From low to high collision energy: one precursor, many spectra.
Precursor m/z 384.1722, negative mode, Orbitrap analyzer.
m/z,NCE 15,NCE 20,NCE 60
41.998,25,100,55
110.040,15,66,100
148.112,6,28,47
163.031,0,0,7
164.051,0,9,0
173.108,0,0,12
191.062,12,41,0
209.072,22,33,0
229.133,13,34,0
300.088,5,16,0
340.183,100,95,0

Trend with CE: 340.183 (C20H23FN3O-) dominant early, 110.040 (C6H5FN-) dominant late.
1. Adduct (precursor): [M-H]-
2. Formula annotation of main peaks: 340.183 C20H23FN3O-; 229.133 C14H17N2O-; 173.108 C11H13N2-; 148.112 C10H14N-; 110.040 C6H5FN-; 41.998 CNO-
3. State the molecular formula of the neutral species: C21H24FN3O3
4. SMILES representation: CC(C)(C)c1ccc(NC(=O)NCC2CN(c3ccc(F)cc3)C(=O)O2)cc1
